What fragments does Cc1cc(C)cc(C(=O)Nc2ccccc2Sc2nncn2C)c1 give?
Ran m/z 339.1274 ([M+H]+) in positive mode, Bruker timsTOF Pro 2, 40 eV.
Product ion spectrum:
m/z,Abundance %,Ion
77.0395,5,C6H5+
79.0552,7,C6H7+
103.0550,6,C8H7+
105.0704,61,C8H9+
133.0654,100,C9H9O+
289.1454,3,
CCS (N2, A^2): 184.1
